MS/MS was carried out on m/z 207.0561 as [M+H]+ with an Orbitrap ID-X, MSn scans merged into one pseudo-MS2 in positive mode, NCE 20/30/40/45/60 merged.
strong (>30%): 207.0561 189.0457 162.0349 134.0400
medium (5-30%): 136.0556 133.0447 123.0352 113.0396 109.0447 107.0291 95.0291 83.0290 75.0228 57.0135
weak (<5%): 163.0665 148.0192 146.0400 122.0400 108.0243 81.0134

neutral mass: 206.0492
precursor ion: C10H8FN2O2+
fragments: 189.0457 C10H6FN2O+; 163.0665 C9H8FN2+; 109.0447 C7H6F+; 95.0291 C6H4F+; 75.0228 C6H3+
neutral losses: H2O (water) to 189.0457; CO2 (carbon dioxide) to 163.0665
diagnostic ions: 109.0447 = fluorobenzyl
formula: C10H7FN2O2
rdbe: 8
groups: carboxylic acid; benzene ring; pyrazole; aryl fluoride
smiles: O=C(O)c1cn[nH]c1-c1ccc(F)cc1
